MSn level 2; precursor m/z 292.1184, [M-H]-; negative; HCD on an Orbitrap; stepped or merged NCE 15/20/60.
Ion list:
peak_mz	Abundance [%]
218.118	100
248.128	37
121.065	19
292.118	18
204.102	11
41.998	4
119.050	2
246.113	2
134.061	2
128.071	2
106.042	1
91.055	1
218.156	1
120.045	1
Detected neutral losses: CO2 (carbon dioxide) to 248.128
Diagnostic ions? 41.998 = cyanate
What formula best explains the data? C15H19NO5
Hydrogen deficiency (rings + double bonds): 7
Which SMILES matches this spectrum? COc1cc(C)c(C(=O)NCC2CCCO2)cc1C(=O)O
So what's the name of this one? 2-methoxy-4-methyl-5-{[(oxolan-2-yl)methyl]carbamoyl}benzoic acid
